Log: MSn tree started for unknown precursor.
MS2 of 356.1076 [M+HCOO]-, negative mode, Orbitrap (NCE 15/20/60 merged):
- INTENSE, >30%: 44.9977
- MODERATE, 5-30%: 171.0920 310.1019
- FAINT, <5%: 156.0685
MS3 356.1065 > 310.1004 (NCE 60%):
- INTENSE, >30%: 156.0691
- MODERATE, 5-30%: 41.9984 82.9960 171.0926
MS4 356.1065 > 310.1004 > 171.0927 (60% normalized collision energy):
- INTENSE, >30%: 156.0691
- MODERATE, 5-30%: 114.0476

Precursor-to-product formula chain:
C18H18N3O3S- -(CH2O2)-> C17H16N3OS- -(C6H5NOS)-> C11H11N2-
FORMULA: C17H17N3OS
SMILES: Cn1nccc1-c1ccc(CCNC(=O)c2ccsc2)cc1
NAME: N-{2-[4-(1-methyl-1H-pyrazol-5-yl)phenyl]ethyl}thiophene-3-carboxamide
